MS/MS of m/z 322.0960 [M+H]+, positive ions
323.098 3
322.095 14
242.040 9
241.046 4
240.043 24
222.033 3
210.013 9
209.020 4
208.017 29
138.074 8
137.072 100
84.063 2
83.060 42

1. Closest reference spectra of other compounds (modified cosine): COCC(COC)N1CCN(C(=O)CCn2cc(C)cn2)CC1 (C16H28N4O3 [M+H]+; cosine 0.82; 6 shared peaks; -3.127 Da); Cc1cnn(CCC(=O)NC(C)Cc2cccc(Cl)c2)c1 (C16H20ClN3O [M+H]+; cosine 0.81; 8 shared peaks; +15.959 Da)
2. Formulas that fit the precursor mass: C15H16ClN3O3 (+2.2 ppm), C12H20ClN3O3S (-8.3 ppm), C12H16FNO8 (+8.5 ppm), C13H15ClF3N3O (+9.8 ppm); 68 CHNOPSFCl formulas within 10 ppm
3. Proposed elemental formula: C15H16ClN3O3
4. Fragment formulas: 240.043 C11H11ClNO3+; 208.017 C10H7ClNO2+; 137.072 C7H9N2O+; 83.060 C4H7N2+
5. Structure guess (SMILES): COC(=O)c1cc(Cl)cc(NC(=O)CCn2cc(C)cn2)c1
6. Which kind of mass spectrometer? Bruker timsTOF Pro 2
7. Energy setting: 20 eV
8. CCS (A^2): 181.8
